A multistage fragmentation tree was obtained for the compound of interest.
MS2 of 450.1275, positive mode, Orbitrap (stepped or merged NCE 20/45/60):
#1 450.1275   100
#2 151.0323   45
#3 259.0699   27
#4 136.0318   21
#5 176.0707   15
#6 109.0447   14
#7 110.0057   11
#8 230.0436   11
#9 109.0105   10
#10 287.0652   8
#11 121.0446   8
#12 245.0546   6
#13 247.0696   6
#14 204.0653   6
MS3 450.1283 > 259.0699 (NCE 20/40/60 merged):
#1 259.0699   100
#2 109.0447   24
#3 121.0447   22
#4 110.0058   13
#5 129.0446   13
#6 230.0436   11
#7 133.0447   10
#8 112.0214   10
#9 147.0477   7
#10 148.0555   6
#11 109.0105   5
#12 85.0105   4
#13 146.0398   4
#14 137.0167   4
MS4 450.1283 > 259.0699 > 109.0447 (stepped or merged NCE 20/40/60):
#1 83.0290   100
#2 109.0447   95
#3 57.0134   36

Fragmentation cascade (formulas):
C24H21FN3O3S+ -(C10H9NO3)-> C14H12FN2S+ -(C7H6N2S)-> C7H6F+
adduct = [M+H]+
formula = C24H20FN3O3S
class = Organoheterocyclic compounds > Isoquinolines and derivatives > Isoquinolones and derivatives
smiles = O=C1NCCc2c(OCC(=O)N3N=C(c4cccs4)CC3c3ccc(F)cc3)cccc21
